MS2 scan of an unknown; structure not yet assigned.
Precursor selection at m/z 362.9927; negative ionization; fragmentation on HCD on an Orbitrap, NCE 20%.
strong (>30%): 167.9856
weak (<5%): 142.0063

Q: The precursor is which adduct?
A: [M-H]-
Q: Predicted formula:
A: C14H9Cl2F3N2O2
Q: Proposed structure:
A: c1c(Cl)ccc(O)c1NC(=O)Nc1cc(C(F)(F)F)ccc1Cl
